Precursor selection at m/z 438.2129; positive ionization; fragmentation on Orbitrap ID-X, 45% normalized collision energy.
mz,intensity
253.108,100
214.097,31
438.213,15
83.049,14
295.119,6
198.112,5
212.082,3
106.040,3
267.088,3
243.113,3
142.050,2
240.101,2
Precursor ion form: [M+H]+. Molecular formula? C23H27N5O4. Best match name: 1-{1,4-DIOXA-8-AZASPIRO[4.5]DECAN-8-YL}-3-{[2-(4-METHOXYPHENYL)IMIDAZO[1,2-A]PYRAZIN-3-YL]AMINO}PROPAN-1-ONE. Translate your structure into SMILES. COc1ccc(-c2nc3cnccn3c2NCCC(=O)N2CCC3(CC2)OCCO3)cc1.
